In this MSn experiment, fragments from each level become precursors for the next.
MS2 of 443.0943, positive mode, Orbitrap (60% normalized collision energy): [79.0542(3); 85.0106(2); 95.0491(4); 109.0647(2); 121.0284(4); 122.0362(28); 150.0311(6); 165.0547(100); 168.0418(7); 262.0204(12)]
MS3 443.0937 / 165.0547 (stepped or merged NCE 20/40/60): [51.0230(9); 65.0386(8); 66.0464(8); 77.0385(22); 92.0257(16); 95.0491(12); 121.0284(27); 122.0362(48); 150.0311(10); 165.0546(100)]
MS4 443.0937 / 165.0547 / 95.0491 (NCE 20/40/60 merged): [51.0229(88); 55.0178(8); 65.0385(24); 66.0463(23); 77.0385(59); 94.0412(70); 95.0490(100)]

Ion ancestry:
C21H20ClN4O3S+, minus C12H11ClN4S gives C9H9O3+, minus C3H2O2 gives C6H7O+
Question: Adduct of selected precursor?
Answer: [M+H]+
Question: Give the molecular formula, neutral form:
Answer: C21H19ClN4O3S
Question: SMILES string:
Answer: c1(OC)c(OC)cccc1C(=O)NCCc1csc2nc(-c3ccc(Cl)cc3)nn12
